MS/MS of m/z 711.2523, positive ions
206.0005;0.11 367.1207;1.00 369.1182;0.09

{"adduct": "[2M+Na]+", "neutral_mass": "344.1307", "formula": "C17H20N4O2S", "instrument": "Bruker timsTOF Pro 2", "collision_energy": "40 eV", "ccs": "252.0"}
